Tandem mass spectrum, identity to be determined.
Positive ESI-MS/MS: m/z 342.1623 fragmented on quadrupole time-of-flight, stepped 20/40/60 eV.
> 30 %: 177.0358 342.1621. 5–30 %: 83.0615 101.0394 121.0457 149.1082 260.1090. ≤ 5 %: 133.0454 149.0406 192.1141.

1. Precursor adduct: [M+H]+
2. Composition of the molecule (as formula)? C19H20FN3O2
3. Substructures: amide, benzene ring, piperidine, furan, pyrazole, aryl fluoride
4. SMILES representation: C1(c2ccnn2C)CCCCN1C(=O)c1oc2ccc(F)cc2c1C
